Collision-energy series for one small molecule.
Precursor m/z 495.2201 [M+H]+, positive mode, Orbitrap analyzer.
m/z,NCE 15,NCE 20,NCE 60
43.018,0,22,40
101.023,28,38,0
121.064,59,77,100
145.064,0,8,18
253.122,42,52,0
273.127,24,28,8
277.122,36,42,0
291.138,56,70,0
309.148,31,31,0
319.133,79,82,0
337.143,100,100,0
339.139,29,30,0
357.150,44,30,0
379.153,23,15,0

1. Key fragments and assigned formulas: 379.153 C23H23O5+; 357.150 C21H22FO4+; 339.139 C21H20FO3+; 253.122 C17H17O2+; 145.064 C10H9O+; 121.064 C8H9O+; 101.023 C4H5O3+; 43.018 C2H3O+
2. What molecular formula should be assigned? C26H32F2O7
3. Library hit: fluocinonide
4. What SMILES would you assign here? CC(=O)OCC(=O)C12OC(C)(C)OC1CC1C3CC(F)C4=CC(=O)C=CC4(C)C3(F)C(O)CC12C
